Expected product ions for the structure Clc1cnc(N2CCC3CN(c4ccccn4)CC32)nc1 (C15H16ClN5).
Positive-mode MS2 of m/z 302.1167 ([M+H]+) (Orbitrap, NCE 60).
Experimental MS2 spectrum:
peak          M/Z           INTENSITY [%] ion
-------------------------------------------------------
1             67.0538       32            C5H7+
2             79.0538       33            C6H7+
3             95.0486       7
4             95.0599       8             C5H7N2+
5             96.0440       19
6             107.0599      100           C6H7N2+
7             119.0600      12            C7H7N2+
8             125.0148      17
9             130.0163      43            C4H5ClN3+
10            142.0163      43            C5H5ClN3+
11            145.0757      17            C9H9N2+
12            173.1073      16            C11H13N2+
13            180.0322      22            C8H7ClN3+
14            193.0401      7             C9H8ClN3+
15            208.0636      81            C10H11ClN3+
